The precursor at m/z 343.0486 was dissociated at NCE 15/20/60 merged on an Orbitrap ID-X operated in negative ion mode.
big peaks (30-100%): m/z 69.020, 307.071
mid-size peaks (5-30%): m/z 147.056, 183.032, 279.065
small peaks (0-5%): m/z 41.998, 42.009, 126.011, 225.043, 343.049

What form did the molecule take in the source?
[M+Cl]-
Molecular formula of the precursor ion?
C12H13Cl2N6O2-
MS2 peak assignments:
307.071 C12H12ClN6O2-, 183.032 C8H8ClN2O-, 147.056 C8H7N2O-, 69.020 CHN4-
Give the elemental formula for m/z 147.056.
C8H7N2O-
MolecularFormula:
C12H13ClN6O2
Inferred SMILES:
CNC(=O)c1cc(NC(=O)CCn2cnnn2)ccc1Cl
